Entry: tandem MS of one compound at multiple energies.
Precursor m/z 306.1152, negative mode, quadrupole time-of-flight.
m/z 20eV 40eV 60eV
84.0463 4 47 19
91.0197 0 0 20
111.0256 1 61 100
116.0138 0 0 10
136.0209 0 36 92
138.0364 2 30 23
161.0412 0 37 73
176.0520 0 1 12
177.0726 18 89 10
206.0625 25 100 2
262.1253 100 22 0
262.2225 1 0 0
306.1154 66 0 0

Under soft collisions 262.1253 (C15H17FNO2-) leads; under hard collisions 111.0256 (C6H4FO-) leads.
What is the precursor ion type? [M-H]-
What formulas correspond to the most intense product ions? 262.1253 C15H17FNO2-; 206.0625 C11H9FNO2-; 177.0726 C11H10FO-; 176.0520 C10H7FNO-; 161.0412 C10H6FO-; 138.0364 C7H5FNO-; 136.0209 C7H3FNO-; 116.0138 C7H2NO-
Candidate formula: C16H18FNO4
SMILES: CC1(C)CC(NC(=O)C2(C(=O)O)CC2)c2ccc(F)cc2O1
